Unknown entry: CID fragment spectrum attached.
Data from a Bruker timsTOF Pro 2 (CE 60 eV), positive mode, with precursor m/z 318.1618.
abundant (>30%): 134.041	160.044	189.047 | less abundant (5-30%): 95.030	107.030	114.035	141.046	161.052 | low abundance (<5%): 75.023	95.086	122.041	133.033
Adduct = [M+H]+
Neutral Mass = 317.1540
Formula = C17H20FN3O2
Smiles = O=C(NC1CCC(CO)CC1)c1ccn(-c2ccc(F)cc2)n1
